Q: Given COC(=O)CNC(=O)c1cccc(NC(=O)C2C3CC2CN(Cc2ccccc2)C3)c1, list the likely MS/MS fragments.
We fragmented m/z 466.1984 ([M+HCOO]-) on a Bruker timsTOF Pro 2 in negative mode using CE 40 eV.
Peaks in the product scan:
[131.0616, 25] (C8H7N2-); [147.0566, 22] (C8H7N2O-); [175.0517, 90] (C9H7N2O2-); [207.0782, 81] (C10H11N2O3-);
[221.1100, 21]; [305.1664, 40] (C20H21N2O-); [333.1620, 40] (C21H21N2O2-); [344.1787, 187] (C22H22N3O-);
[360.1719, 79] (C22H22N3O2-); [388.1680, 650] (C23H22N3O3-); [420.1937, 999] (C24H26N3O4-)
CCS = 209.2
